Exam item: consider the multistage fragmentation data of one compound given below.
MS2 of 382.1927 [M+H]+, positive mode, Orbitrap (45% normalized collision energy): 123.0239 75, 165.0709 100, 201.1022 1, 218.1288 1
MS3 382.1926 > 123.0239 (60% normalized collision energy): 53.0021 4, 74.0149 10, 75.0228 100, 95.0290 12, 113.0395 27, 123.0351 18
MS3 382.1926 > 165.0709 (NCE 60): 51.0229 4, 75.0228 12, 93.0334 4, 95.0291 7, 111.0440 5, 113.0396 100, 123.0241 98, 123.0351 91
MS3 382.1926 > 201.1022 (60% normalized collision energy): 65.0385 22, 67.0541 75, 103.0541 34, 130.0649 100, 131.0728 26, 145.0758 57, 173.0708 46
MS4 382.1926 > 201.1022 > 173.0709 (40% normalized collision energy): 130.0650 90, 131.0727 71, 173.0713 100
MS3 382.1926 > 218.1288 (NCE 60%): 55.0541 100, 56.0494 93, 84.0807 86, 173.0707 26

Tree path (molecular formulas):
C22H25FN3O2+ -(C15H21N3O)-> C7H4FO+
C22H25FN3O2+ -(C12H15N3O)-> C10H10FO+
C22H25FN3O2+ -(C10H12FNO)-> C12H13N2O+ -(C2H4)-> C10H9N2O+
C22H25FN3O2+ -(C10H9FO)-> C12H16N3O+
{"formula": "C22H24FN3O2", "name": "Benperidol", "smiles": "O=C(CCCN1CCC(n2c(=O)[nH]c3ccccc32)CC1)c1ccc(F)cc1"}
